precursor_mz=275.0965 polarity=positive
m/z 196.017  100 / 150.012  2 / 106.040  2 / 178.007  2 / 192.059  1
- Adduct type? [M+H]+
- Which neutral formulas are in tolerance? C14H20Cl2O (+0.4 ppm), C13H14N4OS (+1.4 ppm), C8H9F3N8 (-3.7 ppm); 16 CHNOPSFCl formulas within 5 ppm
- Assigned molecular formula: C13H14N4OS
- Identify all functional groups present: amide; imidazole; thiazole
- Give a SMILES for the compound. C=CCN(C(=O)c1csc(-c2cnc[nH]2)n1)C1CC1
- Instrument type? Orbitrap ID-X
- Collision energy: NCE 30%
